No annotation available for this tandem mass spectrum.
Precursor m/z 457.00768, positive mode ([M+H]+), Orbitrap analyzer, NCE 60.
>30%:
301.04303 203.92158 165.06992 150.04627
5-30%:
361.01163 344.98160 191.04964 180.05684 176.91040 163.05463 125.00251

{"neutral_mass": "456.0000", "formula": "C17H15BrClFN4O3", "rdbe": "11", "smiles": "Cn1cnc2c(F)c(Nc3ccc(Br)cc3Cl)c(C(=O)NOCCO)cc21", "name": "Selumetinib"}
